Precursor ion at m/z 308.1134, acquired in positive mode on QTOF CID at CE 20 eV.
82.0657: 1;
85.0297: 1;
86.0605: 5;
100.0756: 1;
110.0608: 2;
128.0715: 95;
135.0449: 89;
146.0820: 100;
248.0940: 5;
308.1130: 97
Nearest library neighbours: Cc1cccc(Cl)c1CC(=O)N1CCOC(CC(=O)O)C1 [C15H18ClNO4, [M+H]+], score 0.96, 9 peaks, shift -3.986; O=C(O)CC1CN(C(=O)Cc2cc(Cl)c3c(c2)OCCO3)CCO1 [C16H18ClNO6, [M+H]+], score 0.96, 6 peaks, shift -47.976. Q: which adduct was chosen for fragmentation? [M+H]+. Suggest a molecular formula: C15H17NO6. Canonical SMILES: C(C(=O)O)C1CN(C(=O)Cc2ccc3c(c2)OCO3)CCO1.
